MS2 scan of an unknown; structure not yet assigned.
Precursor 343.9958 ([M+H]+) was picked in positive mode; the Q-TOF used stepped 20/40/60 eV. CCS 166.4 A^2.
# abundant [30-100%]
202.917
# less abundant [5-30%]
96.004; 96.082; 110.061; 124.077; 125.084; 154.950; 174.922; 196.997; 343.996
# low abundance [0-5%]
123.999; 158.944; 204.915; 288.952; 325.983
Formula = C13H14BrNO3S
Smiles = CC(C)(C(=O)NCC#C)S(=O)(=O)c1ccc(Br)cc1
